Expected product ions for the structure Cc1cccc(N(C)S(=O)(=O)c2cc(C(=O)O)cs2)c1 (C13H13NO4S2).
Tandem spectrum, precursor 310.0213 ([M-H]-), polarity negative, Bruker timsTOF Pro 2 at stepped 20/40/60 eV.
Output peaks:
(80.981,13) C4HS-; (120.082,100) C8H10N-; (184.044,35) C8H10NO2S-
